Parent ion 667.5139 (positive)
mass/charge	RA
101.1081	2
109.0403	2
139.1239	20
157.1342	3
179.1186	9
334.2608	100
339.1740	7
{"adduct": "[2M+H]+", "formula": "C18H31N5O", "fragments": "334.2608 C18H32N5O+, 179.1186 C10H15N2O+, 139.1239 C8H15N2+", "smiles": "CCC(CC)n1ncc(C(=O)N2CC(N3CCN(C)CC3)C2)c1C", "instrument": "Bruker timsTOF Pro 2", "collision_energy": "stepped 20/40/60 eV", "ccs": "266.0"}
